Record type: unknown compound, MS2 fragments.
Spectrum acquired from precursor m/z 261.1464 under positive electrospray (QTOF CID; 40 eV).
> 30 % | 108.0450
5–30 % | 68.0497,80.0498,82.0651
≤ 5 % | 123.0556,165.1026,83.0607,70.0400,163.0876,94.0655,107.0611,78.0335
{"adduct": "[M+H]+", "precursor_ion": "C12H17N6O+", "fragments": "165.1026 C9H13N2O+; 123.0556 C6H7N2O+; 108.0450 C6H6NO+; 83.0607 C4H7N2+; 82.0651 C5H8N+; 80.0498 C5H6N+; 70.0400 C2H4N3+; 68.0497 C4H6N+", "formula": "C12H16N6O", "groups": "amide, secondary amine, pyrrolidine", "smiles": "c1ccn(C)c1C(=O)NC1CNCC1n1ccnn1"}
